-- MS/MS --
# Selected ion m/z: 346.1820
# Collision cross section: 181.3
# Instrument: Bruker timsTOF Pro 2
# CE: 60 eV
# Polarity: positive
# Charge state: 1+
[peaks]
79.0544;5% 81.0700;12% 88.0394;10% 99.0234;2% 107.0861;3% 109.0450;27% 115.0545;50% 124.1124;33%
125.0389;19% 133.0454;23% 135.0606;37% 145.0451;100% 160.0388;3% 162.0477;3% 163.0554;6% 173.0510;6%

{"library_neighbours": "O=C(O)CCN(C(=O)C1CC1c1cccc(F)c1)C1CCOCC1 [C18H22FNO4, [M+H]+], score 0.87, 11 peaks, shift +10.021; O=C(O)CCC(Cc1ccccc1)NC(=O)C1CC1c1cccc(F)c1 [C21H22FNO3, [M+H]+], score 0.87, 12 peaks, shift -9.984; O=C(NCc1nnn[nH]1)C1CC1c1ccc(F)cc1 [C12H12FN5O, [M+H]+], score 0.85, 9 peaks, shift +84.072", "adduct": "[M+H]+", "neutral_mass": "345.1740", "candidate_formulas": "C20H24FNO3 (+2.0 ppm), C15H25ClFN5O (+4.5 ppm), C15H22F3N5O (-8.5 ppm); 42 CHNOPSFCl formulas within 10 ppm", "formula": "C20H24FNO3", "fragments": "145.0451 C10H6F+, 135.0606 C9H8F+, 124.1124 C8H14N+, 115.0545 C9H7+, 109.0450 C7H6F+", "smiles": "COC(=O)C1CC2CCCCC2N1C(=O)C1CC1c1ccc(F)cc1"}
